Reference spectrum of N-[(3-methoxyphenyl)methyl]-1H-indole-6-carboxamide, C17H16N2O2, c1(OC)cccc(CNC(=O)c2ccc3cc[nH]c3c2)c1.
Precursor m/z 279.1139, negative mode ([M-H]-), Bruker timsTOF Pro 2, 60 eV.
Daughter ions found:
114.0352 62 C8H4N-
115.0432 100 C8H5N-
116.0506 32 C8H6N-
120.0456 5 C7H6NO-
141.0453 3 C9H5N2-
Collision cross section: 171.1
